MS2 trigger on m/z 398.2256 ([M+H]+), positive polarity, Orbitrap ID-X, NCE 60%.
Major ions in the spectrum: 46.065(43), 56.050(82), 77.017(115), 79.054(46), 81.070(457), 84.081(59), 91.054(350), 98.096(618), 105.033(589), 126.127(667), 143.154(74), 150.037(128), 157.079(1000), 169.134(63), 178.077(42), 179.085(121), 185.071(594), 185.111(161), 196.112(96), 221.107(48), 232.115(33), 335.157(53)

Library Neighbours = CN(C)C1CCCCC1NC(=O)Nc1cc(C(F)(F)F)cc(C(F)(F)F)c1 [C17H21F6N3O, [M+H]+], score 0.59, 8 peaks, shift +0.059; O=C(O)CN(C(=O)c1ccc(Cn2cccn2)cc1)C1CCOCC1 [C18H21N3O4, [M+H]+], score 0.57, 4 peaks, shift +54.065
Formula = C23H31N3OS
Diagnostic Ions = 91.054 = benzyl/tropylium
Rdbe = 10
Smiles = CN(C)C1CCCCC1NC(=S)NC(c1ccccc1)C(O)c1ccccc1
